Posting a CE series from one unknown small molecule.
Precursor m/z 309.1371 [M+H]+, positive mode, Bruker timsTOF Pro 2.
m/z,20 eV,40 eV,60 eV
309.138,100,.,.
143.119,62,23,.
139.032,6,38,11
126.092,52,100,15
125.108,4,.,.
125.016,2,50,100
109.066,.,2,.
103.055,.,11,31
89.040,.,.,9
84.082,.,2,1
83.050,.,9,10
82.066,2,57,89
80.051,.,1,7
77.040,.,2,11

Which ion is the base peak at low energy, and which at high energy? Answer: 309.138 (C16H22ClN2O2+) and 125.016 (C7H6Cl+), respectively.
{"fragments": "143.119 C7H15N2O+, 139.032 C8H8Cl+, 126.092 C7H12NO+, 125.016 C7H6Cl+, 103.055 C8H7+, 83.050 C5H7O+, 82.066 C5H8N+, 77.040 C6H5+", "formula": "C16H21ClN2O2", "name": "2-{1-[3-(4-chlorophenyl)propanoyl]piperidin-4-yl}acetamide", "smiles": "NC(=O)CC1CCN(C(=O)CCc2ccc(Cl)cc2)CC1"}
